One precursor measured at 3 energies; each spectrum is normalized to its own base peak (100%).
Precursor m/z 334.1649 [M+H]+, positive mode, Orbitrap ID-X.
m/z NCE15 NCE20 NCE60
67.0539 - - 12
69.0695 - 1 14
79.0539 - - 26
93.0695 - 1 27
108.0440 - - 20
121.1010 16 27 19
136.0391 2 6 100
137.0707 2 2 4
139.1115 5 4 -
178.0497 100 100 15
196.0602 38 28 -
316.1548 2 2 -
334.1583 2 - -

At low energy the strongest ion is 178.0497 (C9H8NO3+), but at high energy 136.0391 (C7H6NO2+) outgrows it.
FRAGMENTS: 196.0602 C9H10NO4+; 178.0497 C9H8NO3+; 136.0391 C7H6NO2+; 121.1010 C9H13+; 108.0440 C6H6NO+; 93.0695 C7H9+; 79.0539 C6H7+; 69.0695 C5H9+
FORMULA: C18H23NO5
SMILES: CC(=O)Oc1ccc(NC(=O)CCC2CCCCC2)c(C(=O)O)c1
